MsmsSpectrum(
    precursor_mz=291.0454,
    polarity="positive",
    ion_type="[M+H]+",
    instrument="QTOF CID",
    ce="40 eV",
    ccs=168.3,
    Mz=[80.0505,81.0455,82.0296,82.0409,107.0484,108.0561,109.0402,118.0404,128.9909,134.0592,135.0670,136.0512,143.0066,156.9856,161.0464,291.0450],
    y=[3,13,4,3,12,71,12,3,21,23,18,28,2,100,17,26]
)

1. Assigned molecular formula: C13H8ClFN4O
2. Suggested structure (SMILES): O=C(Nc1ccc2nncn2c1)c1ccc(F)c(Cl)c1
